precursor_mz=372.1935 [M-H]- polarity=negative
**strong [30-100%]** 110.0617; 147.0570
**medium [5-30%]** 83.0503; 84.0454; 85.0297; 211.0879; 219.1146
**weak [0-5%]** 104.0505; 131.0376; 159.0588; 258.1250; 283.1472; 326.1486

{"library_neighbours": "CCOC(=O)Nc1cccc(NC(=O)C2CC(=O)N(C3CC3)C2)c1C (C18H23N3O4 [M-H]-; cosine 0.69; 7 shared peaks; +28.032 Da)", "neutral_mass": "373.2002", "candidate_formulas": "C20H27N3O4 (+1.7 ppm), C16H34F2NO2PS (-2.2 ppm), C10H25F2N9O4 (+2.7 ppm), C11H26F3N9S (+6.4 ppm), C14H32ClN3O6 (+7.5 ppm); 54 CHNOPSFCl formulas within 10 ppm", "formula": "C20H27N3O4", "fragments": "147.0570 C8H7N2O-, 110.0617 C6H8NO-, 83.0503 C5H7O-", "smiles": "CCOC(=O)Nc1cccc(NC(=O)C2CCCN(C(=O)C3CC3)C2)c1C", "instrument": "Bruker timsTOF Pro 2", "collision_energy": "60 eV", "ccs": "201.6"}
